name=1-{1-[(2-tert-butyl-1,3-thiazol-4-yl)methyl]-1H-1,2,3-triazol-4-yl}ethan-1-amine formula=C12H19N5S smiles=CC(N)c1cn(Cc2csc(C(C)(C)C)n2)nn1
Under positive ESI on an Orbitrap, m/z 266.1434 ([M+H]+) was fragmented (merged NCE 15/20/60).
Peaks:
strong (>30%): 154.0682 [C8H12NS+] 221.1107
medium (5-30%): 57.0699 [C4H9+] 70.9949 98.0059 [C4H4NS+] 116.0164
weak (<5%): 44.9794 86.0058 [C3H4NS+] 112.0215 125.0168 142.0684 [C7H12NS+] 165.0481
